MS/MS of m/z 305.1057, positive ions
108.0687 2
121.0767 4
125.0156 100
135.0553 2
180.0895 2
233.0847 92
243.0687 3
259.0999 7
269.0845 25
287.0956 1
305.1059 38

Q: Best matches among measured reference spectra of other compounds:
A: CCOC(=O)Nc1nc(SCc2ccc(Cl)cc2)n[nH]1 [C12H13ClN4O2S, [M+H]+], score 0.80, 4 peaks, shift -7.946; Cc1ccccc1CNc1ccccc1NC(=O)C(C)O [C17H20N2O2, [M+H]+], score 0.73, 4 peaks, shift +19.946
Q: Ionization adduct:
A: [M+H]+
Q: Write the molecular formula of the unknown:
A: C16H17ClN2O2
Q: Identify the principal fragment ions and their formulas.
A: 269.0845 C16H14ClN2+; 233.0847 C13H14ClN2+; 125.0156 C7H6Cl+
Q: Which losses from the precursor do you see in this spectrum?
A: H4O2 (two waters) to 269.0845
Q: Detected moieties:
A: amide; alcohol; aniline nitrogen; benzene ring; aryl chloride
Q: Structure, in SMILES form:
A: CC(O)C(=O)Nc1ccccc1NCc1ccc(Cl)cc1
Q: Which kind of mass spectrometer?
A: Bruker timsTOF Pro 2
Q: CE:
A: 20 eV
Q: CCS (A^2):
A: 167.9
